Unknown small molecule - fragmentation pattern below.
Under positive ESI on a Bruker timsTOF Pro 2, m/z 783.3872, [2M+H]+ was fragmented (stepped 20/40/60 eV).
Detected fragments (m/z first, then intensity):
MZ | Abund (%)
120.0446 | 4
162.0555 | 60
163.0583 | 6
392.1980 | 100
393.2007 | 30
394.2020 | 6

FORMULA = C23H25N3O3
GROUPS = amide, methoxy, benzene ring, indole, piperidine
SMILES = COc1ccc2[nH]cc(C3CCN(C(=O)c4ccc(NC(C)=O)cc4)CC3)c2c1
